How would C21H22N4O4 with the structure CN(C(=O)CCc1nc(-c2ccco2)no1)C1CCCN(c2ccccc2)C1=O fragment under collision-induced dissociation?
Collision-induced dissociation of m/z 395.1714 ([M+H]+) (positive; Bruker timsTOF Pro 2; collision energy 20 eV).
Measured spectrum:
[120.044, 3]
[146.097, 8]
[163.051, 28]
[191.046, 25]
[205.134, 100]
[241.134, 8]
[287.140, 78]
[395.173, 73]
